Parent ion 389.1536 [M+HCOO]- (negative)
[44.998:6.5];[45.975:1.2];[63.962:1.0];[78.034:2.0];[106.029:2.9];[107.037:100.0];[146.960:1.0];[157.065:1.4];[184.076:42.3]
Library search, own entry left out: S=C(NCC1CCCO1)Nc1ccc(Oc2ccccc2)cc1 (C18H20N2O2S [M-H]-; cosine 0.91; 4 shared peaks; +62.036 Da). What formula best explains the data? C19H24N2O2S. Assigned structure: CC(C)OCCCNC(=S)Nc1ccc(Oc2ccccc2)cc1. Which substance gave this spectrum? 1-(4-phenoxyphenyl)-3-[3-(propan-2-yloxy)propyl]thiourea. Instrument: Orbitrap ID-X. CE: NCE 60%.
